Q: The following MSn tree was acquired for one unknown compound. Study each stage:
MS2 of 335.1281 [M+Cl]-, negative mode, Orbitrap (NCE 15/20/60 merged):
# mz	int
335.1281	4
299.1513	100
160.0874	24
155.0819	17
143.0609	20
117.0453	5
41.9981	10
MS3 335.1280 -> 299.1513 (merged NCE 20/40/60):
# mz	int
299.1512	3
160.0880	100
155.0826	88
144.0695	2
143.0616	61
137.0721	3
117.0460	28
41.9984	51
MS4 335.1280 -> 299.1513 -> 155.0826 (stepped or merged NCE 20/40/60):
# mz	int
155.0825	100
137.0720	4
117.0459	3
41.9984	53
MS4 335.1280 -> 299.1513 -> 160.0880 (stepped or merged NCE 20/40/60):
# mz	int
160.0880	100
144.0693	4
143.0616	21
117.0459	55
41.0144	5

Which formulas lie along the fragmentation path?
C16H20ClN4O2- -(ClH)-> C16H19N4O2- -(C9H8N2)-> C7H11N2O2-
C16H20ClN4O2- -(ClH)-> C16H19N4O2- -(C7H9NO2)-> C9H10N3-
Formula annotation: C16H20N4O2. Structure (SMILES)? CC(NC(=O)C1CCN(C)C(=O)C1)c1nc2ccccc2[nH]1.
